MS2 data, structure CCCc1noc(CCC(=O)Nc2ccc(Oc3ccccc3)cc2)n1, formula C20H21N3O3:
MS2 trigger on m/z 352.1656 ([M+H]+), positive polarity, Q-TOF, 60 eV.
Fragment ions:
Large (> 30 %)	85.076 [C4H9N2+] / 93.058 [C6H7N+] / 115.055 / 141.071 [C11H9+] / 184.077 [C12H10NO+]
Medium (5–30 %)	77.039 [C6H5+] / 97.077 [C5H9N2+] / 108.044 [C6H6NO+] / 111.056 [C5H7N2O+] / 118.066 [C8H8N+] / 119.074 [C8H9N+] / 129.070 / 156.081 [C11H10N+] / 185.085 [C12H11NO+] / 186.092 [C12H12NO+] / 222.092 [C15H12NO+]
